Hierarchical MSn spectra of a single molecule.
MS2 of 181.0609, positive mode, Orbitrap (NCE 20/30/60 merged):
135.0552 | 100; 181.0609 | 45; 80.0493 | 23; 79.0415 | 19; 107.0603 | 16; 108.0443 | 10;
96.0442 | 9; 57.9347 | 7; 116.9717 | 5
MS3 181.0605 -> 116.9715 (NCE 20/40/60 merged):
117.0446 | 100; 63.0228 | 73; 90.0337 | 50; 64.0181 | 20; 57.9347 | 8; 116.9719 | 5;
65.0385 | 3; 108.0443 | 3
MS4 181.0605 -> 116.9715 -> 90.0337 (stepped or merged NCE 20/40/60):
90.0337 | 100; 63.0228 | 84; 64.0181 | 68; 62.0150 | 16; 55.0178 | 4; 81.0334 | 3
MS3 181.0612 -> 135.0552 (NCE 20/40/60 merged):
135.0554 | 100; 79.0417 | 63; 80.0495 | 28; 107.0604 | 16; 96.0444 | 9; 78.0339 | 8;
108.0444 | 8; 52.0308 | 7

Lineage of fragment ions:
C8H9N2O3+ -(CH2O2)-> C7H7N2O+
What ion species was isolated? [M+H]+. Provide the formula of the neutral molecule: C8H8N2O3. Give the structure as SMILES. N(CC(=O)O)C(=O)c1cccnc1. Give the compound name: Nicotinuric acid.
